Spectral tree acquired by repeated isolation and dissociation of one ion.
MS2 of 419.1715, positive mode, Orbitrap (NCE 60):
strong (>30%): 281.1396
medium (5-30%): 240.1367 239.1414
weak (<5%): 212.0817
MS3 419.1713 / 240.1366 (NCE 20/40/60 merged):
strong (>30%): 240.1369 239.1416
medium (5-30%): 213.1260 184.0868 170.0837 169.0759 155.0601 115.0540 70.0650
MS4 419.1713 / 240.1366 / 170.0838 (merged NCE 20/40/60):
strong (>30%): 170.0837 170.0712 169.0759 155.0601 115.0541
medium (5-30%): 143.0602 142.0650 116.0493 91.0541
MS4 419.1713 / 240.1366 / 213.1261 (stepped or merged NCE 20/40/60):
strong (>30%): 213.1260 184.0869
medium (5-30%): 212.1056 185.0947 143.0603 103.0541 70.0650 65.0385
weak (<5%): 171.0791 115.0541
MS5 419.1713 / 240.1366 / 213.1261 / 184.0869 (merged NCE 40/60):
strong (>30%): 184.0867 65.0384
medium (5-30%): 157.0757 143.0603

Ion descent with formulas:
C23H23N4O4+, minus C9H7O4 gives C14H16N4+, minus CHN gives C13H15N3+, minus C2H5 gives C11H10N3+
{"adduct": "[M+H]+", "formula": "C23H22N4O4", "smiles": "O=C(COc1ccc2c(c1)OCO2)Nc1ccc(-c2ccc(N3CCCC3)nn2)cc1"}
